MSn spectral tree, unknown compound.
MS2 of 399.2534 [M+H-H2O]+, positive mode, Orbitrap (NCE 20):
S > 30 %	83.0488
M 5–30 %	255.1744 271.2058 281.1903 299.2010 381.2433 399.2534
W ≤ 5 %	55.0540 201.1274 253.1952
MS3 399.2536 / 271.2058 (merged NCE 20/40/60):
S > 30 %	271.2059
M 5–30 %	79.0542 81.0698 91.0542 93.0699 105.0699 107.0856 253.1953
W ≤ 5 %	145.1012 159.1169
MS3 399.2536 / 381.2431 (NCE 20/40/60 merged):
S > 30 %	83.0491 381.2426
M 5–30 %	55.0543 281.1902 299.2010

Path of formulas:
C25H35O4+, minus C6H8O3 gives C19H27O+
C25H35O4+, minus H2O gives C25H33O3+
Question: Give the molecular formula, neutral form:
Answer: C25H36O5
Question: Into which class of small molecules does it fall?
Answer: Lipids and lipid-like molecules > Prenol lipids > Diterpenoids
Question: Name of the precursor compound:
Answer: vibsanin B
Question: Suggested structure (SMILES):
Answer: CC(C)=CCCC1(C)C=CC(OC(=O)C=C(C)C)C(C)(O)C=CC(=O)C(CO)=CC1
